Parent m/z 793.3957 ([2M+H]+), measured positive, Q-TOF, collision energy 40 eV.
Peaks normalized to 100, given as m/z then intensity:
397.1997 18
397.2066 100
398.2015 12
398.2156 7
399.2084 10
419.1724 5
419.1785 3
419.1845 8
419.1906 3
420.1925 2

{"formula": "C22H25FN4O2"}
